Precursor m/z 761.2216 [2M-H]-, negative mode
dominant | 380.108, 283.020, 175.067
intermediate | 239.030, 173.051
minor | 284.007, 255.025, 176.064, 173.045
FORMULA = C17H20FN3O4S
PRECURSOR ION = C34H39F2N6O8S2-
FRAGMENTS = 283.020 C11H8FN2O4S-; 239.030 C10H8FN2O2S-; 175.067 C10H8FN2-
RDBE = 9
GROUPS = carboxylic acid, sulfonamide, benzene ring, indole, piperidine, pyrrolidine, aryl fluoride
SMILES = O=C(O)C(Cc1c[nH]c2cc(F)ccc12)NS(=O)(=O)N1CC2CCC1C2
INSTRUMENT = Bruker timsTOF Pro 2
COLLISION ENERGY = 40 eV
CCS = 265.4
